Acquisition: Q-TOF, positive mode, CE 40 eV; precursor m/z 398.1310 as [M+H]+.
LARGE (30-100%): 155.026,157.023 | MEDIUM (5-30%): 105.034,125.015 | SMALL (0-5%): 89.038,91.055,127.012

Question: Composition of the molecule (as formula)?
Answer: C18H24ClN3O3S
Question: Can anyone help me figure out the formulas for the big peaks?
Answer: 155.026 C8H8ClO+; 125.015 C7H6Cl+; 105.034 C7H5O+
Question: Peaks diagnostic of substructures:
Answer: 125.015 = chlorobenzyl; 91.055 = benzyl/tropylium
Question: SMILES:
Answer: CCN(C1CC1)S(=O)(=O)c1c(C)nn(Cc2cccc(OC)c2Cl)c1C
Question: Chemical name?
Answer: 1-[(2-chloro-3-methoxyphenyl)methyl]-N-cyclopropyl-N-ethyl-3,5-dimethyl-1H-pyrazole-4-sulfonamide
